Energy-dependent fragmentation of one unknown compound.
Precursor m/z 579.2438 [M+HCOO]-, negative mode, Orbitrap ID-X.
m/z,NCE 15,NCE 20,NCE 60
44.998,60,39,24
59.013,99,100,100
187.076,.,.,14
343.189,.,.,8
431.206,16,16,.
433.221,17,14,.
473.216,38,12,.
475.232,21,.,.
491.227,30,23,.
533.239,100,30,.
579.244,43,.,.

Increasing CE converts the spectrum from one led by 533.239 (C28H37O10-) to one led by 59.013 (C2H3O2-).
FRAGMENTS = 533.239 C28H37O10-, 491.227 C26H35O9-, 475.232 C26H35O8-, 473.216 C26H33O8-, 433.221 C24H33O7-, 431.206 C24H31O7-, 187.076 C12H11O2-, 59.013 C2H3O2-
FORMULA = C28H38O10
CLASS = Organoheterocyclic compounds / Naphthopyrans
SMILES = O=C1C(C)OC(=O)C2C1(C)C(=C)CC1C3(C)C(OC(C)=O)CC(=O)OC(C)(C)C3C(O)C(OC(C)=O)C21C
